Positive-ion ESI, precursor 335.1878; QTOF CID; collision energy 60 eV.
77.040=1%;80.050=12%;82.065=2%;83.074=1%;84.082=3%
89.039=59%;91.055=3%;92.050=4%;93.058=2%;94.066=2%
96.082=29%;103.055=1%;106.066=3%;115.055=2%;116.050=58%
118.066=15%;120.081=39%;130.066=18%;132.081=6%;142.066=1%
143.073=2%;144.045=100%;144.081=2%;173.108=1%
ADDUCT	[M+H]+
NEUTRAL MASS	334.1794
FORMULA	C20H22N4O
SMILES	CN1CCC(CNC(=O)c2cc3ccccc3[nH]2)C1c1cccnc1
